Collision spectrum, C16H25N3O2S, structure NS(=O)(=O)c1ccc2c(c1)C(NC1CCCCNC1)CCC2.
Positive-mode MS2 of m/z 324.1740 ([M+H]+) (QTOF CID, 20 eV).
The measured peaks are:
30-100%	98.0971 [C6H12N+] 324.1749 [C16H26N3O2S+]
5-30%	115.1237 [C6H15N2+] 210.0586 [C10H12NO2S+]
CCS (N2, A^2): 172.9
